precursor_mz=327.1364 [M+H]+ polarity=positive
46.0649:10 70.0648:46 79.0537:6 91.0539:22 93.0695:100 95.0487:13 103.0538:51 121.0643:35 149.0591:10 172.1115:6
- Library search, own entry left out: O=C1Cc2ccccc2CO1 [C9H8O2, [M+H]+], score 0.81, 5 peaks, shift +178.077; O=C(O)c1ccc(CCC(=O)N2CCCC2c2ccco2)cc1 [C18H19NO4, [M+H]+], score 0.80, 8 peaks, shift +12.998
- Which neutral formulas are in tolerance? C18H18F4O (-0.8 ppm), C15H22N2O4S (-2.8 ppm), C15H19F5O2 (-4.3 ppm), C12H24Cl2N4O2 (+4.6 ppm); 27 CHNOPSFCl formulas within 5 ppm
- Chemical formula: C15H22N2O4S
- Loss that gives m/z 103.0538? C7H16N2O4S
- Unsaturation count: 6
- Does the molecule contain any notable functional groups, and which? carboxylic acid, tertiary amine, sulfonamide, benzene ring, pyrrolidine
- SMILES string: CCNS(=O)(=O)C1CCN(C(C(=O)O)c2ccccc2C)C1
- Which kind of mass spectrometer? Orbitrap ID-X
- Energy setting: NCE 60
